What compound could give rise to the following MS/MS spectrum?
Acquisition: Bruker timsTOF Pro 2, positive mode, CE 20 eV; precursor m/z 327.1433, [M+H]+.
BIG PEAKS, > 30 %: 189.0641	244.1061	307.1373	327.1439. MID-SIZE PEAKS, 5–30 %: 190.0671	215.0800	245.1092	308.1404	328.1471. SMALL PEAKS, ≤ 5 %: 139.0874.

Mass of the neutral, [M+H]+ basis: 327.1433 - 1.0073 = 326.1360 Da
47 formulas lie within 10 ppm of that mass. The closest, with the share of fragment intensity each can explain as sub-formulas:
C10H23FN6OS2 +0.4 ppm, 64%
C15H17F3N4O +1.8 ppm, 90%
C9H19FN6O6 +3.1 ppm, 86%
C10H20F2N6O2S +7.3 ppm, 63%
Top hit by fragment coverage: C15H17F3N4O [+1.8 ppm, RDBE 8]
Major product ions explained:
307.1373 C15H17F2N4O+, loss of hydrogen fluoride (FH)
244.1061 C11H13F3N3+, loss of C4H5NO
215.0800 C10H10F3N2+, loss of C5H8N2O
189.0641 C8H8F3N2+, loss of C7H10N2O
139.0874 C7H11N2O+, loss of C8H7F3N2
Parts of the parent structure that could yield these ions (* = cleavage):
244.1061 *CN1CCN(c2ccc(C(F)(F)F)cn2)CC1
215.0800 *CCN(CC*)c1ccc(C(F)(F)F)cn1
Pretty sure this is 1-[(3-methyl-1,2-oxazol-5-yl)methyl]-4-[5-(trifluoromethyl)pyridin-2-yl]piperazine, C15H17F3N4O, SMILES c1nc(N2CCN(Cc3cc(C)no3)CC2)ccc1C(F)(F)F.
